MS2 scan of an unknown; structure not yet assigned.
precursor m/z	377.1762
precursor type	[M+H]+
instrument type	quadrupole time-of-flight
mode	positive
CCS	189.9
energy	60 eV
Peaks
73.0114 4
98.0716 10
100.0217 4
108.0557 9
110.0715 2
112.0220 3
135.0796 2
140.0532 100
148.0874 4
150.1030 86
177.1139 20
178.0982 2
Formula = C17H24N6O2S
Smiles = Cc1csc(C(C)(C)NC(=O)NC2CCCN(c3ccn(C)n3)C2=O)n1
